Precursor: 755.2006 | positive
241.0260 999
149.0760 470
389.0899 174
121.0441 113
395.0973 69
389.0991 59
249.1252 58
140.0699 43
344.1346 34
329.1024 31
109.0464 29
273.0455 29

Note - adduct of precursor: [2M+Na]+. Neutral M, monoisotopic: 366.1050. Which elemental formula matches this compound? C17H19FN2O4S. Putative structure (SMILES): Fc1ccc(C2(NS(=O)(=O)c3cc(C(=O)OC)n(C)c3)CCC2)cc1. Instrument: Bruker timsTOF Pro 2. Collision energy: 60 eV. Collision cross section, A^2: 263.8.
